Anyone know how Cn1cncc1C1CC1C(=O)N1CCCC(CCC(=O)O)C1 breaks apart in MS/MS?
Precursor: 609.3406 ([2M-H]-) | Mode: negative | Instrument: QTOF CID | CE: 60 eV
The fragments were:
121.076:2 (C7H9N2-)|133.041:2 (C7H5N2O-)|147.056:10 (C8H7N2O-)|156.102:4 (C8H14NO2-)|232.146:2 (C13H18N3O-)|260.177:17 (C15H22N3O-)|272.140:2 (C15H18N3O2-)|304.167:100 (C16H22N3O3-)
CCS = 237.1
